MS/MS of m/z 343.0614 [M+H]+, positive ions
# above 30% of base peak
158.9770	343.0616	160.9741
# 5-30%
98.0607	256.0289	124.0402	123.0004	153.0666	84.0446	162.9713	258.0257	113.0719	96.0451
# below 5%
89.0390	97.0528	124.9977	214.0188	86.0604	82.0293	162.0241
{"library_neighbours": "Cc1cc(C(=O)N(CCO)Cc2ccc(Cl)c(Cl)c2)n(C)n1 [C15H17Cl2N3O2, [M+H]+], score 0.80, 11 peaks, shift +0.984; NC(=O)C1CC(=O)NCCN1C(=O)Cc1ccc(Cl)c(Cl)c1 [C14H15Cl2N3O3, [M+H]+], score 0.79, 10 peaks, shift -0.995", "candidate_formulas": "C15H16Cl2N2O3 (+1.0 ppm), C21H10O5 (+3.8 ppm), C22H11FOS (+7.8 ppm); 127 CHNOPSFCl formulas within 10 ppm", "formula": "C15H16Cl2N2O3", "fragments": "158.9770 C7H5Cl2+, 153.0666 C7H9N2O2+, 124.0402 C6H6NO2+, 123.0004 C7H4Cl+, 113.0719 C5H9N2O+, 98.0607 C5H8NO+, 96.0451 C5H6NO+, 84.0446 C4H6NO+", "groups": "amide; alcohol; benzene ring; aryl chloride", "smiles": "Cc1nc(C)c(C(=O)N(CCO)Cc2ccc(Cl)c(Cl)c2)o1", "name": "N-[(3,4-dichlorophenyl)methyl]-N-(2-hydroxyethyl)-2,4-dimethyl-1,3-oxazole-5-carboxamide", "instrument": "Bruker timsTOF Pro 2", "collision_energy": "20/40/60 eV combined", "ccs": "176.7"}
